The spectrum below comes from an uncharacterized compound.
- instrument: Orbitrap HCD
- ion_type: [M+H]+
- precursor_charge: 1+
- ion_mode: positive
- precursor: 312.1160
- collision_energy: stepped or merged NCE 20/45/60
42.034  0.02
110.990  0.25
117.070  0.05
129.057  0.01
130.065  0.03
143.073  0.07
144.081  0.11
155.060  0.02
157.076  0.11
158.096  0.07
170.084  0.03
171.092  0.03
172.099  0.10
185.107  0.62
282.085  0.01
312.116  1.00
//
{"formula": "C17H17N3OS", "smiles": "O=C(NCCc1ccc(-c2ccnn2C)cc1)c1ccsc1"}
